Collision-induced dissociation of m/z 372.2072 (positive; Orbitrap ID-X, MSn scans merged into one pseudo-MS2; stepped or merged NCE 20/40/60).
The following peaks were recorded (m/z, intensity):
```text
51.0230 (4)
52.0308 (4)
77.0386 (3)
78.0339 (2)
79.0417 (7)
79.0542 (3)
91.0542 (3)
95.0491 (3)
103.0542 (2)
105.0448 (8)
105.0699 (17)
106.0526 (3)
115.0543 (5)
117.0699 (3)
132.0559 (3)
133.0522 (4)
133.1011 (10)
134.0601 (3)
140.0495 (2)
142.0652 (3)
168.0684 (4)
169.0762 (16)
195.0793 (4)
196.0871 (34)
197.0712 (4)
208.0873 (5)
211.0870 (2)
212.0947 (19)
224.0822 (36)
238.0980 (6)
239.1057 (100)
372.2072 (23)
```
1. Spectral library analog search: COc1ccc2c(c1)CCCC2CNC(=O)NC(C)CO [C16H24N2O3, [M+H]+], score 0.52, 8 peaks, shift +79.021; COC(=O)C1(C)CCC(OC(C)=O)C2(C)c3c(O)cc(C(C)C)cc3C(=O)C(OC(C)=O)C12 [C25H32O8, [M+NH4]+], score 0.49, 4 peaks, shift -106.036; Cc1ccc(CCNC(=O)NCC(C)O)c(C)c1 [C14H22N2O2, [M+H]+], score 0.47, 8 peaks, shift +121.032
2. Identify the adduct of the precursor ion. [M+H]+
3. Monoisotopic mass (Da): 371.1998
4. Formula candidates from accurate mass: C24H25N3O (+0.4 ppm), C21H26FN3O2 (-2.6 ppm), C10H30N9O2PS (+5.0 ppm); 26 CHNOPSFCl formulas within 5 ppm
5. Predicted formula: C24H25N3O
6. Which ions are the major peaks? 239.1057 C14H13N3O+, 238.0980 C14H12N3O+, 224.0822 C13H10N3O+, 208.0873 C13H10N3+, 196.0871 C12H10N3+, 133.1011 C10H13+, 115.0543 C9H7+, 105.0699 C8H9+
7. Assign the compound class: Phenylbenzimidazoles
8. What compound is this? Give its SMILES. COc1ccc(-n2cnc3cc(NCc4ccc(C(C)C)cc4)ccc32)cc1
